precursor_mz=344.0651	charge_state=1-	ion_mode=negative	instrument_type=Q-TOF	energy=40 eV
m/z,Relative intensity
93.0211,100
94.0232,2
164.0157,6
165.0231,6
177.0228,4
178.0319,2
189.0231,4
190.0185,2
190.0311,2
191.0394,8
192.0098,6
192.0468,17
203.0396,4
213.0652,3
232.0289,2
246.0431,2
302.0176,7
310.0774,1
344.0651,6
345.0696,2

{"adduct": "[M-H]-", "neutral_mass": "345.0718", "fragments": "302.0176 C12H8N5OS2-, 192.0098 C7H4N4OS-, 165.0231 C6H5N4S-", "formula": "C15H15N5OS2", "rdbe": "11", "name": "4-methyl-N-(prop-2-en-1-yl)-N-[(thiophen-2-yl)methyl]-2-(4H-1,2,4-triazol-3-yl)-1,3-thiazole-5-carboxamide", "smiles": "C=CCN(Cc1cccs1)C(=O)c1sc(-c2nnc[nH]2)nc1C"}
